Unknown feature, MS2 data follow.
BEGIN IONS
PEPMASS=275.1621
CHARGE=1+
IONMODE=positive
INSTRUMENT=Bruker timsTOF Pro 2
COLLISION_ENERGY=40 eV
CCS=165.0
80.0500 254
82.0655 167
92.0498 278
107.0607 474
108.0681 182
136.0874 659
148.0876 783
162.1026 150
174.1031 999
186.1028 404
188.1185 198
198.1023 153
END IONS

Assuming [M+H]+, what neutral mass results? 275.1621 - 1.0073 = 274.1548 Da.
Formula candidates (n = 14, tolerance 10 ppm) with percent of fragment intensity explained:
C10H19FN6O2 -1.9 ppm, 59%
C13H18N6O +2.2 ppm, 100%
C11H23N4O2P -3.8 ppm, 46%
C17H22O3 -7.6 ppm, 71%
The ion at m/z 107.0607 discriminates the candidates: C13H18N6O gives C6H7N2+, while C17H22O3 offers no subformula.
Selected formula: C13H18N6O (error +2.2 ppm, RDBE 8).
Reading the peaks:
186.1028 C11H12N3+, loss of C2H7N3O
174.1031 C10H12N3+, loss of C3H7N3O
148.0876 C8H10N3+, loss of C5H9N3O
136.0874 C7H10N3+, loss of C6H9N3O
107.0607 C6H7N2+, loss of C7H12N4O
Substructures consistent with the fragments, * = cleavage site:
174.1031 *C1CN(c2nc(C)cc(C)n2)CC1*
148.0876 *CN(C*)c1nc(C)cc(C)n1
107.0607 *c1nc(C)cc(C)n1
It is 2-[(3S,4S)-3-methoxy-4-(1H-1,2,3-triazol-4-yl)pyrrolidin-1-yl]-4,6-dimethylpyrimidine, C13H18N6O; SMILES string COC1CN(c2nc(C)cc(C)n2)CC1c1c[nH]nn1.
